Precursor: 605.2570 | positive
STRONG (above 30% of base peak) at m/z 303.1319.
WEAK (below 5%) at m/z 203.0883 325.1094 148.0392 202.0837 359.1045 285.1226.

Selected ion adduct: [2M+H]+. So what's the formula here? C14H17F3N2O2. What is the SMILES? C1(C)CN(C(=O)c2ccncc2C(F)(F)F)CC(C)(C)O1. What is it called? 2,2,6-trimethyl-4-[3-(trifluoromethyl)pyridine-4-carbonyl]morpholine. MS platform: Bruker timsTOF Pro 2. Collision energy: 40 eV. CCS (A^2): 243.4.
